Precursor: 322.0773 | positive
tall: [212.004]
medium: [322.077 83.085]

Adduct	[M+H]+
Neutral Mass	321.0703
Candidate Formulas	C14H18Cl2FNO2 (+0.5 ppm), C15H16ClN3OS (-0.7 ppm), C12H19NO5S2 (-1.4 ppm), C9H17F2NO7S (+2.0 ppm), C9H20FNO6S2 (-4.9 ppm); 34 CHNOPSFCl formulas within 5 ppm
Formula	C15H16ClN3OS
Fragments	212.004 C8H7ClN3S+; 83.085 C6H11+
Smiles	O=C(Nc1nnc(-c2ccccc2Cl)s1)C1CCCCC1
Instrument	Orbitrap ID-X
Collision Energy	NCE 30
